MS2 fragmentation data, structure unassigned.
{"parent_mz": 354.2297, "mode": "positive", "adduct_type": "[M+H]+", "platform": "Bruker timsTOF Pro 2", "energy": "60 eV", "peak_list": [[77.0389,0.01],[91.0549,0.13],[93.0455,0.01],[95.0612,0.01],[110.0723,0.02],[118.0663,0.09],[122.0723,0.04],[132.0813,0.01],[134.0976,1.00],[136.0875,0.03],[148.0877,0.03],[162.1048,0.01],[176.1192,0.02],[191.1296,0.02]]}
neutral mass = 353.2216
precursor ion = C20H28N5O+
fragments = 148.0877 C8H10N3+; 136.0875 C7H10N3+; 134.0976 C9H12N+; 122.0723 C6H8N3+; 118.0663 C8H8N+; 91.0549 C7H7+
diagnostic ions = 91.0549 = benzyl/tropylium
formula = C20H27N5O
rdbe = 10
groups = amide, tertiary amine, aniline nitrogen, benzene ring
smiles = Cc1ccc(N2CCCN(C(=O)C(c3ccccc3)N(C)C)CC2)nn1
